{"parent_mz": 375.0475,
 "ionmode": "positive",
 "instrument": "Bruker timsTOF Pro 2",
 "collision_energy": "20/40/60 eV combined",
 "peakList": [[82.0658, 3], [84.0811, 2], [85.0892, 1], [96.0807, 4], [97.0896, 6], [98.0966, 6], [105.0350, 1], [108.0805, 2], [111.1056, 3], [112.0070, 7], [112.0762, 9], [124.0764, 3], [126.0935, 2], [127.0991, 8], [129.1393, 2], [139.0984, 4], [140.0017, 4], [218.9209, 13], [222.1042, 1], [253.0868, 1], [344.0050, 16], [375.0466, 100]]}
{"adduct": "[M+H]+", "formula": "C15H20BrClN2O2", "fragments": "344.0050 C14H16BrClNO2+, 218.9209 C7H5BrClO+, 112.0762 C6H10NO+", "neutral_losses": "CH5N (methylamine) to 344.0050", "smiles": "CNCC1CCCN(C(=O)COc2ccc(Br)cc2Cl)C1"}
